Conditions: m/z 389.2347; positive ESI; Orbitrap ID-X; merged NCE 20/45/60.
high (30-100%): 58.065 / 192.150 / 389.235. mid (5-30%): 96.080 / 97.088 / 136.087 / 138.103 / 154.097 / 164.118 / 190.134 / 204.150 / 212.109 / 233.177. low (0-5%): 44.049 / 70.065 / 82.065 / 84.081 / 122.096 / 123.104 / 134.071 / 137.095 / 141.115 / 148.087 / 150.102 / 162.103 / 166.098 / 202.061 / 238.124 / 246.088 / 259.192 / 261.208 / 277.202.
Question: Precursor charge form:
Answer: [M+H]+
Question: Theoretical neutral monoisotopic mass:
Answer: 388.2275
Question: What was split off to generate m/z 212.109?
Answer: C10H15N3
Question: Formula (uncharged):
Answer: C21H29FN4O2
Question: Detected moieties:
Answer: alcohol, tertiary amine, benzene ring, piperidine, aryl fluoride
Question: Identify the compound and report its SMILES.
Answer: C1CCC(c2nnc3n2CCCCC3)CN1CC(O)COc1ccccc1F
